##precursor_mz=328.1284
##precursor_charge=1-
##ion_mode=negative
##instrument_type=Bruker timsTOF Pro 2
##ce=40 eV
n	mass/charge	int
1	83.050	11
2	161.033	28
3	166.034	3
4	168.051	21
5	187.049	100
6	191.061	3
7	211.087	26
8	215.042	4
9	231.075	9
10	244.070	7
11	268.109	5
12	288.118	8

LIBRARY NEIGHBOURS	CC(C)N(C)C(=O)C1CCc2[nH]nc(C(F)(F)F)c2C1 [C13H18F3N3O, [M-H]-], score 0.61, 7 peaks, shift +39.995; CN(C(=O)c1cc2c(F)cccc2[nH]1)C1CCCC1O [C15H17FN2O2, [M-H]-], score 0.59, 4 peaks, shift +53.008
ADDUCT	[M-H]-
CANDIDATE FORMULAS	C15H18F3N3O2 (+1.7 ppm), C13H23F3NO3P (-3.3 ppm), C11H25FN3O3PS (+5.6 ppm), C9H21ClFN7O3 (-6.6 ppm), C21H16FN3 (+8.7 ppm); 48 CHNOPSFCl formulas within 10 ppm
FORMULA	C15H18F3N3O2
FRAGMENTS	288.118 C15H15FN3O2-, 231.075 C10H10F3N2O-, 187.049 C8H6F3N2-, 161.033 C6H4F3N2-, 83.050 C5H7O-
RDBE	7
SMILES	O=C(C1CCc2[nH]nc(C(F)(F)F)c2C1)N1CC(O)(C2CC2)C1
NAME	3-cyclopropyl-1-[3-(trifluoromethyl)-4,5,6,7-tetrahydro-1H-indazole-5-carbonyl]azetidin-3-ol
